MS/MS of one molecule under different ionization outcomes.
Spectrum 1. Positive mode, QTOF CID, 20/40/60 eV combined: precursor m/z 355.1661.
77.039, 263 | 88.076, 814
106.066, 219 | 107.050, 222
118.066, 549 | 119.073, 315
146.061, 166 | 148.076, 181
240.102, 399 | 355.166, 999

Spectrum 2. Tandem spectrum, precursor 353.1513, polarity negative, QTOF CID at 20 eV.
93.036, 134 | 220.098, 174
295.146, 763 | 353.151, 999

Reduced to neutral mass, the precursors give 354.1588 from 355.1661 as [M+H]+, 354.1586 from 353.1513 as [M-H]-.
{"formula": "C20H22N2O4", "fragments": "from the [M-H]- precursor, 295.146 C18H19N2O2-; 93.036 C6H5O-", "smiles": "O=C(COc1ccccc1)Nc1ccc(CC(=O)N2CCOCC2)cc1", "name": "N-{4-[2-(morpholin-4-yl)-2-oxoethyl]phenyl}-2-phenoxyacetamide"}
